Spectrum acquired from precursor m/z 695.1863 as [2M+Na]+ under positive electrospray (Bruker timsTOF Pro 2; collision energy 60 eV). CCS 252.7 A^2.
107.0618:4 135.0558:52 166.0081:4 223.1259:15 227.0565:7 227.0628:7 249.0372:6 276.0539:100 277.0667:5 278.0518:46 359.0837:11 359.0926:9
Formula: C15H17ClN4O3
Fragments: 276.0539 C13H11ClN3O2+, 227.0565 C11H7N4O2+, 135.0558 C7H7N2O+
Groups: amide, alcohol, aniline nitrogen, benzene ring, aryl chloride
Smiles: O=C(NCCO)c1ccc(NCc2noc(C3CC3)n2)cc1Cl
